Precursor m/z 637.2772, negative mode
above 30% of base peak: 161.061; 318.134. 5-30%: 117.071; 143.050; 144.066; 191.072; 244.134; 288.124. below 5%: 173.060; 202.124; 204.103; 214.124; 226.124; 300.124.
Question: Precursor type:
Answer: [2M-H]-
Question: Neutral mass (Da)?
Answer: 319.1420
Question: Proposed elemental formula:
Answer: C17H21NO5
Question: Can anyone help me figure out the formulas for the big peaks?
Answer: 318.134 C17H20NO5-; 191.072 C11H11O3-; 161.061 C10H9O2-; 144.066 C6H10NO3-; 117.071 C9H9-
Question: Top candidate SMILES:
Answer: O=C(O)CC1CN(C(=O)CC2OCCc3ccccc32)CCO1
Question: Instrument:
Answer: Bruker timsTOF Pro 2
Question: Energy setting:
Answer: 60 eV
Question: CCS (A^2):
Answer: 236.0
